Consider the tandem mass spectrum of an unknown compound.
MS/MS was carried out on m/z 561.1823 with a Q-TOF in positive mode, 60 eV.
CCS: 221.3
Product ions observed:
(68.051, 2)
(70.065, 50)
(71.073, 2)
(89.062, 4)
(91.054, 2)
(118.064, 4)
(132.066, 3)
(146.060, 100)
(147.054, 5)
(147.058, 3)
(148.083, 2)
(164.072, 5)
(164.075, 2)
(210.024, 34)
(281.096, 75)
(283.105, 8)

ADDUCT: [2M+H]+
FRAGMENTS: 281.096 C13H17N2O3S+; 146.060 C9H8NO+; 118.064 C8H8N+; 70.065 C4H8N+
FORMULA: C13H16N2O3S
SMILES: O=C1NCCc2ccc(S(=O)(=O)N3CCCC3)cc21
